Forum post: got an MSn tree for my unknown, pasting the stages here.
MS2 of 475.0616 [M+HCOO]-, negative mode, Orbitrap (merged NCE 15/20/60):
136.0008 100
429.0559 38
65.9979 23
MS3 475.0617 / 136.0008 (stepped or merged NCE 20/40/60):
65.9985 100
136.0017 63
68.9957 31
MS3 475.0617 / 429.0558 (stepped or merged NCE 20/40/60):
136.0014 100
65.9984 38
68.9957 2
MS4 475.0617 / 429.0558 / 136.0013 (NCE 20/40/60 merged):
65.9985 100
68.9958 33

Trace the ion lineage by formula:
C19H18F3N2O5S2-, minus C15H17NO4S2 gives C4HF3NO-
C19H18F3N2O5S2-, minus CH2O2 gives C18H16F3N2O3S2-, minus C14H15NO2S2 gives C4HF3NO-
{"formula": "C18H17F3N2O3S2", "smiles": "Cc1sc(-c2cc(C(F)(F)F)on2)cc1S(=O)(=O)NCC(C)c1ccccc1"}
